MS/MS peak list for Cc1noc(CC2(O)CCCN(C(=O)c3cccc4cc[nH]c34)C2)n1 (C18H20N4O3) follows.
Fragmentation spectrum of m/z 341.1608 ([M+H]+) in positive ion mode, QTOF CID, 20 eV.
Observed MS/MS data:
96.081 0.029 / 144.045 1.000 / 180.114 0.274 / 323.150 0.080 / 341.161 0.164
CCS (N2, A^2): 178.8
